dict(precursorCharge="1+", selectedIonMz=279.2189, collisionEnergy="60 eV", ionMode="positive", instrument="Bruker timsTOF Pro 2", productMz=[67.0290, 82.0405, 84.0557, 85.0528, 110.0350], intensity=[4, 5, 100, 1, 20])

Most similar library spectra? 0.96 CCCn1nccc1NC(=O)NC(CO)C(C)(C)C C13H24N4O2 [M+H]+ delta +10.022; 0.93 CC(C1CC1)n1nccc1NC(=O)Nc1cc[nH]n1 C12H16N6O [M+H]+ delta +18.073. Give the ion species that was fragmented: [M+H]+. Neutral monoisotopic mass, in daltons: 278.2107. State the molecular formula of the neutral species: C15H26N4O. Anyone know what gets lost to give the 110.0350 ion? C11H23N. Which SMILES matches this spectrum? CC(C)CCn1nccc1NC(=O)NC1CCCCC1.
